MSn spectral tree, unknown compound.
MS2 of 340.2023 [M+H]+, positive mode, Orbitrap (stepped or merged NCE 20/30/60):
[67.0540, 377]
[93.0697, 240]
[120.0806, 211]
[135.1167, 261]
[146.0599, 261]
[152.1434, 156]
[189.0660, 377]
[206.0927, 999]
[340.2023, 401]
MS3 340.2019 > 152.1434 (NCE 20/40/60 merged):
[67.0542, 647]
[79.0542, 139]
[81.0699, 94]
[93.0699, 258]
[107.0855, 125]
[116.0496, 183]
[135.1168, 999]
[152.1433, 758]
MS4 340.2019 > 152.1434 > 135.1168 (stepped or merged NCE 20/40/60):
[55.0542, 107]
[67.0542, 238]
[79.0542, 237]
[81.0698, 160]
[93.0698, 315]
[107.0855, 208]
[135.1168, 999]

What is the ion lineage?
C20H26N3O2+ -(C10H8N2O2)-> C10H18N+ -(H3N)-> C10H15+
FORMULA: C20H25N3O2
SMILES: C1(NC(=O)Nc2ccc3c(c2)C(=O)NCC3)CC2CC1C1CCCC21
